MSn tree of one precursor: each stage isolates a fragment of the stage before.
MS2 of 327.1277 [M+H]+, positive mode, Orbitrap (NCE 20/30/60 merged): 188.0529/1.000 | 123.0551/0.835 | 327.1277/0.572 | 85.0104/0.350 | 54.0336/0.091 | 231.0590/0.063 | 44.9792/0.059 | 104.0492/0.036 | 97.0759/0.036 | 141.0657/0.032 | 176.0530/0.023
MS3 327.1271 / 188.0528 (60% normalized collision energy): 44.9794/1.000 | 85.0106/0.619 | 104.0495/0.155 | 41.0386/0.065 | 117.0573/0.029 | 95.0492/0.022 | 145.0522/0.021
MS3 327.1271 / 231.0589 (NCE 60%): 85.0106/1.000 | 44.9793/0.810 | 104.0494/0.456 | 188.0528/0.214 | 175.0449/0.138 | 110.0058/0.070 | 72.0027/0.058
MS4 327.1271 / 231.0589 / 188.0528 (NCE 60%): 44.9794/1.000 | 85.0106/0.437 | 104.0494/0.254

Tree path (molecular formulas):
C17H19N4OS+, minus C6H9N3O gives C11H10NS+
C17H19N4OS+, minus C5H8N2 gives C12H11N2OS+, minus CHNO gives C11H10NS+
Formula	C17H18N4OS
Smiles	Cc1cc(C(=O)NCCc2csc(-c3ccccc3)n2)n(C)n1
